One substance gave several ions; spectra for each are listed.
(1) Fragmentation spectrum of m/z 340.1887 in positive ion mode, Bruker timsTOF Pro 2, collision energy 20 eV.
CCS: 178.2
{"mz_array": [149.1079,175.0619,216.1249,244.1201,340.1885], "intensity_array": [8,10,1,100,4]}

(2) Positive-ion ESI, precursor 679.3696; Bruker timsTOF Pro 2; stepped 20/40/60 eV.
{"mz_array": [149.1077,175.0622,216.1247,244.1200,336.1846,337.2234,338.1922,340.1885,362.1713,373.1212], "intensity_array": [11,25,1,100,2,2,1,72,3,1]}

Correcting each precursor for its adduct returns 339.1814 from 340.1887 as [M+H]+; 339.1812 from 679.3696 as [2M+H]+.
Which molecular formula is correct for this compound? C17H21N7O
Label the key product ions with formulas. from the [M+H]+ precursor, 244.1201 C12H14N5O+; 175.0619 C8H7N4O+; 149.1079 C9H13N2+
What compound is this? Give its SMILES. Cc1cc(C)n2nc(C(=O)N3CCCC3c3cn(C)nc3C)nc2n1
Which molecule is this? 4-(1-{5,7-dimethyl-[1,2,4]triazolo[1,5-a]pyrimidine-2-carbonyl}pyrrolidin-2-yl)-1,3-dimethyl-1H-pyrazole
